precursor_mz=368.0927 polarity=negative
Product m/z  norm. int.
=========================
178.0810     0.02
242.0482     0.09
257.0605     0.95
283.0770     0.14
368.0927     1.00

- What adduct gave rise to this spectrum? [M-H]-
- Monoisotopic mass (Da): 369.0995
- Identify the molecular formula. C15H19N3O6S
- Suggested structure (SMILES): COc1ccc(S(=O)(=O)NC2CC(=O)N(C)C2=O)cc1C(=O)N(C)C
- MS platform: Bruker timsTOF Pro 2
- Which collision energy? 20 eV
- CCS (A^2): 186.1
